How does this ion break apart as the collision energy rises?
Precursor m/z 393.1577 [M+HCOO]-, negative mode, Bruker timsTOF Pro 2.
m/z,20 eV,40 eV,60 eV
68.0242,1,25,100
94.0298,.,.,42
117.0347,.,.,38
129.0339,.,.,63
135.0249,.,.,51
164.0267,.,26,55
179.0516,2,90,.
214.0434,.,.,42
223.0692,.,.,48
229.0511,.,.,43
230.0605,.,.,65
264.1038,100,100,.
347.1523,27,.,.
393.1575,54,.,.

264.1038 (C14H15FNO3-) dominates at low energy and 68.0242 (C2H2N3-) at high energy.
{"fragments": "347.1523 C17H20FN4O3-; 264.1038 C14H15FNO3-; 179.0516 C10H8FO2-; 135.0249 C8H4FO-; 129.0339 C9H5O-; 117.0347 C8H5O-; 94.0298 C5H4NO-; 68.0242 C2H2N3-", "formula": "C17H21FN4O3", "smiles": "c1(CCC(=O)N2CCC(O)(Cn3ccnn3)C2)ccc(OC)c(F)c1", "name": "3-(3-fluoro-4-methoxyphenyl)-1-{3-hydroxy-3-[(1H-1,2,3-triazol-1-yl)methyl]pyrrolidin-1-yl}propan-1-one"}
